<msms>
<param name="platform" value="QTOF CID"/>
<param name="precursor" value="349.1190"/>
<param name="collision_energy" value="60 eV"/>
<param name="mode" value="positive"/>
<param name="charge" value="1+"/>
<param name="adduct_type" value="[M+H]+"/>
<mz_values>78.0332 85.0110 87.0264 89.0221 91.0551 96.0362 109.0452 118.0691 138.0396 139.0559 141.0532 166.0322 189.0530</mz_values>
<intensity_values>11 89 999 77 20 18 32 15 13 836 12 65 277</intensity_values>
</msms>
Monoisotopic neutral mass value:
348.1119
Precursor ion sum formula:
C15H20F3N2O2S+
Base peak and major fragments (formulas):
189.0530 C9H8F3O+; 87.0264 C4H7S+; 85.0110 C4H5S+
What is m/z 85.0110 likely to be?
C4H5S+
Identify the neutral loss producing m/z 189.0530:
C6H12N2OS
Which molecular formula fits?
C15H19F3N2O2S
Calc. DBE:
6
What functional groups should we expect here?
methoxy, urea, thioether, benzene ring, trifluoromethyl
In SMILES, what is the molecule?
COc1ccc(C(NC(=O)N(C)C2CCSC2)C(F)(F)F)cc1
